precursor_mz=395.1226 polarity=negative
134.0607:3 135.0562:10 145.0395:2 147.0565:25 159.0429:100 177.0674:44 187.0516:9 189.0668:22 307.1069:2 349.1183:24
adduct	[M+HCOO]-
candidate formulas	C18H17F3N2O2 (+0.5 ppm), C17H22ClF3O2 (-4.7 ppm), C13H20F2N4O3S (+5.7 ppm), C17H23N2O2PS (+7.5 ppm), C16H19FN4O2S (+8.9 ppm); 86 CHNOPSFCl formulas within 10 ppm
formula	C18H17F3N2O2
fragments	349.1183 C18H16F3N2O2-, 189.0668 C10H9N2O2-, 187.0516 C10H7N2O2-, 177.0674 C9H9N2O2-, 159.0429 C8H6F3-, 147.0565 C8H7N2O-, 135.0562 C7H7N2O-, 134.0607 C8H8NO-
rdbe	10
smiles	c1(NC(C)=O)cccc(C(=O)NCCc2ccc(C(F)(F)F)cc2)c1
name	3-acetamido-N-{2-[4-(trifluoromethyl)phenyl]ethyl}benzamide
instrument	Bruker timsTOF Pro 2
collision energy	40 eV
ccs	191.0
